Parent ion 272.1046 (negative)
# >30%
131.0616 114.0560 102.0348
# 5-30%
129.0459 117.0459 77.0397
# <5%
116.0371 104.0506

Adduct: [M-H]-
Formula: C14H15N3O3
Smiles: O=C(O)C1CCN(C(=O)Cn2ncc3ccccc32)C1
Name: 1-[2-(1H-indazol-1-yl)acetyl]pyrrolidine-3-carboxylic acid
Instrument: Bruker timsTOF Pro 2
Collision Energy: 40 eV
Ccs: 175.8
